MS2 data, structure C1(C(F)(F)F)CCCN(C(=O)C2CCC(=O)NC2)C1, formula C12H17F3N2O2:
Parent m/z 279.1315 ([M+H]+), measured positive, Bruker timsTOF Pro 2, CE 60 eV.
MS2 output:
strong (>30%): 77.020 [C3H3F2+] 97.045 117.052 [C6H7F2+] 154.085 [C6H11F3N+] 166.085 [C7H11F3N+]
medium (5-30%): 70.066 [C4H8N+] 77.039 89.021 [C4H3F2+] 95.010 [C3H2F3+] 98.060 [C5H8NO+] 109.025 [C4H4F3+] 134.078 [C6H10F2N+] 152.068 [C6H9F3N+] 152.073 [C8H10NO2+] 208.095 [C9H13F3NO+]
weak (<5%): 190.087 [C11H12NO2+]
Ion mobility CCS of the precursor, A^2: 157.6
